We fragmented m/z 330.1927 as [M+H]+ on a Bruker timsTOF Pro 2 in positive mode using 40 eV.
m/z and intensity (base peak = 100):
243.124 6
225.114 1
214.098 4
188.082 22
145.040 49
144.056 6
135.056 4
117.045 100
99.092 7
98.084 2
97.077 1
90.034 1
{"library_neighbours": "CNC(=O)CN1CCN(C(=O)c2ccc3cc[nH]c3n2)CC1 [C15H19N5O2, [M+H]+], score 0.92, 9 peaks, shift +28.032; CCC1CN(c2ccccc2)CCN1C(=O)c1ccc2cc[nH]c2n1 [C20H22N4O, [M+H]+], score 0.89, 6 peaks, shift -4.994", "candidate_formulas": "C17H23N5O2 (+0.8 ppm), C12H23F4N5O (+4.7 ppm), C13H29ClFN3O3 (-8.3 ppm); 26 CHNOPSFCl formulas within 10 ppm", "formula": "C17H23N5O2", "precursor_ion": "C17H24N5O2+", "fragments": "188.082 C10H10N3O+; 145.040 C8H5N2O+; 117.045 C7H5N2+", "smiles": "CC(C)NC(=O)CN1CCN(C(=O)c2ccc3cc[nH]c3n2)CC1"}
